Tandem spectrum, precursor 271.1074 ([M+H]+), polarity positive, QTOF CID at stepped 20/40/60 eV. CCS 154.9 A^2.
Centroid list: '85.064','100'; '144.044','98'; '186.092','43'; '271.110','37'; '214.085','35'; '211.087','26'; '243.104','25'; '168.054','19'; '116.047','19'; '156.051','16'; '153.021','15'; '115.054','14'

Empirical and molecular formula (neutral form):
C15H14N2O3
Functional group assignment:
methoxy; benzene ring; furan
Output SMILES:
c1cccc2oc(-c3noc(C4(OC)CCC4)n3)cc12
